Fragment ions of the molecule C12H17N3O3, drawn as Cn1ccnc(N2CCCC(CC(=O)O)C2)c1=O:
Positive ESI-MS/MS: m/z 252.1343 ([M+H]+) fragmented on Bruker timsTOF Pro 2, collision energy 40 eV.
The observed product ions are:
79.054; 0.30
81.033; 0.24
81.070; 0.42
98.071; 0.13
109.065; 0.29
111.056; 0.33
126.067; 0.70
138.067; 1.00
152.082; 0.19
164.083; 0.19
178.098; 0.28
234.124; 0.24
Ion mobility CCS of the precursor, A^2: 149.7
